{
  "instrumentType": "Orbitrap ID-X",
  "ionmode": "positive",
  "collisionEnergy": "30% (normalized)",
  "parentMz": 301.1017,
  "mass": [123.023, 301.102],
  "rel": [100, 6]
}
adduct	[M+H]+
candidate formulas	C13H17FN2O3S (+0.1 ppm), C11H11F3N6O (-0.7 ppm), C7H18FN6O2PS (+3.5 ppm); 23 CHNOPSFCl formulas within 5 ppm
formula	C13H17FN2O3S
precursor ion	C13H18FN2O3S+
smiles	CS(=O)(=O)N1CCCN(C(=O)c2ccc(F)cc2)CC1
